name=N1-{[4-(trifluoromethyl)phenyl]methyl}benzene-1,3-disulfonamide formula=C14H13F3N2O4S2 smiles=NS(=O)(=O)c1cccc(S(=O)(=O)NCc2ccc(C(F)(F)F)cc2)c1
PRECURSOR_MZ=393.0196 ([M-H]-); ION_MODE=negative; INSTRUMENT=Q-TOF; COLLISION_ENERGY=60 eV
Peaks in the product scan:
# over 30%
79.9815 [H2NO2S-]
# 5 to 30%
61.9710 [NOS-],78.9733 [HNO2S-],108.0451,145.0271 [C7H4F3-],155.0053,156.0123 [C6H6NO2S-]
# up to 5%
63.9621 [O2S-],93.0330,119.0617,139.9947,172.0071,183.0211
CCS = 181.2
